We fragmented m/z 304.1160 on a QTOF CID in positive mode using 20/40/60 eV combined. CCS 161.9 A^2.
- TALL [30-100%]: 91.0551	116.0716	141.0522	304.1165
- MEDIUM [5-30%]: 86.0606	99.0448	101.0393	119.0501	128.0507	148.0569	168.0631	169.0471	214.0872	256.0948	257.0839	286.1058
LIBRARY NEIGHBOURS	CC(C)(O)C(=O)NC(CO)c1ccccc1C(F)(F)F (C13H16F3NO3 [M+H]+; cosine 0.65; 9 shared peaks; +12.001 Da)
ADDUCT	[M+H]+
NEUTRAL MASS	303.1082
CANDIDATE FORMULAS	C7H16F3N7OS (-0.6 ppm), C14H16F3NO3 (+1.6 ppm), C11H23ClFNO3S (+5.3 ppm), C7H22ClN7S2 (+6.8 ppm), C11H17N3O7 (+6.8 ppm); 43 CHNOPSFCl formulas within 10 ppm
FORMULA	C14H16F3NO3
FRAGMENTS	286.1058 C14H15F3NO2+; 256.0948 C13H13F3NO+; 116.0716 C5H10NO2+; 99.0448 C5H7O2+; 86.0606 C4H8NO+
NEUTRAL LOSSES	H2O (water) to 286.1058
GROUPS	amide; alcohol; benzene ring; trifluoromethyl
SMILES	CC1(C(=O)NC(CO)c2ccccc2C(F)(F)F)COC1
NAME	N-{2-hydroxy-1-[2-(trifluoromethyl)phenyl]ethyl}-3-methyloxetane-3-carboxamide
